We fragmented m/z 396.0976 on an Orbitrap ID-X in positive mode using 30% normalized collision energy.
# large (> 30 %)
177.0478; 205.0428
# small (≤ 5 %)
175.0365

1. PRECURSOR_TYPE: [M+H]+
2. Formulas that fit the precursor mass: C12H19Cl2F4N5O (+0.1 ppm), C18H13F4N3O3 (+2.6 ppm), C18H16F3N3O2S (-3.1 ppm); 92 CHNOPSFCl formulas within 5 ppm
3. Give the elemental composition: C18H16F3N3O2S
4. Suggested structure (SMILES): CN(CC(=O)NCc1ccc(OC(F)(F)F)cc1)c1nc2ccccc2s1
